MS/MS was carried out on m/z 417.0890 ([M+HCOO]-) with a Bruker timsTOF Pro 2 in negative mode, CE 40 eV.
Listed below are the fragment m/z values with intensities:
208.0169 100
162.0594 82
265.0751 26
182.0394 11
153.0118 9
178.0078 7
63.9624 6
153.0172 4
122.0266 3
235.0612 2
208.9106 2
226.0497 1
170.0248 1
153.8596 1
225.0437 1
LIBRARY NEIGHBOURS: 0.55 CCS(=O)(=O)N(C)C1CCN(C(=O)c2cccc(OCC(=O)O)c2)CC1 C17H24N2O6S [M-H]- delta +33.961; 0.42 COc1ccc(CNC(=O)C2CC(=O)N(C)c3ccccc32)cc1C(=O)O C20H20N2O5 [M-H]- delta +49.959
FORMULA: C16H21ClN2O4S
SMILES: CC1CN(C(=O)NCc2cc(Cl)cc3c2OCC3)CC(C)S1(=O)=O
